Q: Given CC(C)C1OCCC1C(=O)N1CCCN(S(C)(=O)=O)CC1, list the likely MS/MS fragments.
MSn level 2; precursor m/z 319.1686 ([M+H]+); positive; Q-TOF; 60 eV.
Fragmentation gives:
99.092  1.00 <C5H11N2+>
95.086  0.57 <C7H11+>
101.108  0.57 <C5H13N2+>
70.066  0.21 <C4H8N+>
67.055  0.21 <C5H7+>
69.034  0.16 <C4H5O+>
179.085  0.13 <C6H15N2O2S+>
122.027  0.13 <C3H8NO2S+>
85.077  0.10
99.055  0.10
93.071  0.10 <C7H9+>
68.050  0.10 <C4H6N+>
167.119  0.09 <C9H15N2O+>
69.070  0.07 <C5H9+>
84.081  0.07 <C5H10N+>
79.055  0.06 <C6H7+>
